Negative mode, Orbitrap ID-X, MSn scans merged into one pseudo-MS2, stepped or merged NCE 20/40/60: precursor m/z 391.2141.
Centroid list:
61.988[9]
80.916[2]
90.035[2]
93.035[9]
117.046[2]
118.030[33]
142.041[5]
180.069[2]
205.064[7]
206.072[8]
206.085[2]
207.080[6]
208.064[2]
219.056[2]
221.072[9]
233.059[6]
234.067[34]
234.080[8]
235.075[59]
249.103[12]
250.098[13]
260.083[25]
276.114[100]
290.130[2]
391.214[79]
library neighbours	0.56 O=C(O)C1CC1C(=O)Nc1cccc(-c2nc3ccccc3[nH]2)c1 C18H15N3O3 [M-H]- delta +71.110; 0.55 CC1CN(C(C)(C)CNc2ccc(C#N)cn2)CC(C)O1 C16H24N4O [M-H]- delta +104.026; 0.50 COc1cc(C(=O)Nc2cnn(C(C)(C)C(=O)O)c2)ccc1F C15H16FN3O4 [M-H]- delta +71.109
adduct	[M-H]-
formula	C23H28N4O2
fragments	276.114 C17H14N3O-; 260.083 C16H10N3O-; 250.098 C15H12N3O-; 249.103 C16H13N2O-; 234.067 C14H8N3O-
name	2-(4-METHOXYPHENYL)-N-[1-(MORPHOLIN-4-YL)BUTAN-2-YL]QUINAZOLIN-4-AMINE
smiles	CCC(CN1CCOCC1)Nc1nc(-c2ccc(OC)cc2)nc2ccccc12
